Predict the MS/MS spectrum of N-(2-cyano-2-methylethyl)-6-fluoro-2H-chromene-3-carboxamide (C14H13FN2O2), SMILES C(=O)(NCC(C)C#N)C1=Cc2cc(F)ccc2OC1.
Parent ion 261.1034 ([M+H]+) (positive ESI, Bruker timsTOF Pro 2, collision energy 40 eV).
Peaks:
149.040	1000,
133.045	468,
177.035	338,
101.039	190,
121.045	160,
103.054	70,
68.050	55,
152.052	42,
123.061	32,
151.056	27,
140.051	21
